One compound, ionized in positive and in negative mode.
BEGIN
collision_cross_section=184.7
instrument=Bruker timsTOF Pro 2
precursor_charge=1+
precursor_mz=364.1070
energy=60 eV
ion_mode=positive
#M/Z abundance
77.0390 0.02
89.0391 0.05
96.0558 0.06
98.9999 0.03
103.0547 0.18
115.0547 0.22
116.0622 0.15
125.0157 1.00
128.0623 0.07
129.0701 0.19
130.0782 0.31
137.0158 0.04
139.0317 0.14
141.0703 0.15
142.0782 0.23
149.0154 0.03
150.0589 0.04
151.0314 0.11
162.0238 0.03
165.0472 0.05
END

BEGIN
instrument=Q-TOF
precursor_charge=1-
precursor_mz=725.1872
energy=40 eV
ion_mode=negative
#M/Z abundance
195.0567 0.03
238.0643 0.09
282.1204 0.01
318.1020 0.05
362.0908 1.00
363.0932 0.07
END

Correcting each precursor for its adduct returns 363.0997 from 364.1070 as [M+H]+, 363.0972 from 725.1872 as [2M-H]-.
Molecular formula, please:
C17H18ClN3O4
What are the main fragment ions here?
from the [M+H]+ precursor, 142.0782 C11H10+, 130.0782 C10H10+, 129.0701 C10H9+, 125.0157 C7H6Cl+, 115.0547 C9H7+
Structure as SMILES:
O=C(O)Cn1ccc(NC(=O)C2(c3ccccc3Cl)CCOCC2)n1
